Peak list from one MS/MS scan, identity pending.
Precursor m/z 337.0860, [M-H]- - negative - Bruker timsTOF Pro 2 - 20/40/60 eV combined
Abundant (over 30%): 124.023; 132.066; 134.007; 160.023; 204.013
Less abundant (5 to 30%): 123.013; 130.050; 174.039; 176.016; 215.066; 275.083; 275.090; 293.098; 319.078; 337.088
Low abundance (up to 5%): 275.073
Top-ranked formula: C15H18N2O5S. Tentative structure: N(CCOC)(CC(=O)O)C(=O)CC1Sc2ccccc2NC1=O. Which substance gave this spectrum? 2-[N-(2-methoxyethyl)-2-(3-oxo-3,4-dihydro-2H-1,4-benzothiazin-2-yl)acetamido]acetic acid.
